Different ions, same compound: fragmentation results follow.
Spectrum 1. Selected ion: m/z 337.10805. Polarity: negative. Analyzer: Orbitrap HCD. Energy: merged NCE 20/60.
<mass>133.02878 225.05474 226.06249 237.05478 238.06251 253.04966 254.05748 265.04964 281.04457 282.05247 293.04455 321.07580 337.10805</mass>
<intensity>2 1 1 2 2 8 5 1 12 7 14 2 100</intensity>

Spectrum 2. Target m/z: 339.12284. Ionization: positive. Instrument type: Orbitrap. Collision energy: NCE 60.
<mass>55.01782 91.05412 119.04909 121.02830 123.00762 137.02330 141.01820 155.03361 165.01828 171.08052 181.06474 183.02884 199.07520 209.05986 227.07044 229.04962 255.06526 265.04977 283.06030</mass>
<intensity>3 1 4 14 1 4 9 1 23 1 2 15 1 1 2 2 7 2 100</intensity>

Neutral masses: 338.1153 from 337.10805 as [M-H]-; 338.1156 from 339.12284 as [M+H]+.
{"formula": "C20H18O5", "fragments": "from the [M+H]+ precursor, 283.06030 C16H11O5+, 255.06526 C15H11O4+", "np_class": "Shikimates and Phenylpropanoids > Isoflavonoids > Isoflavones", "name": "Wighteone", "smiles": "CC(C)=CCc1c(O)cc2occ(-c3ccc(O)cc3)c(=O)c2c1O"}
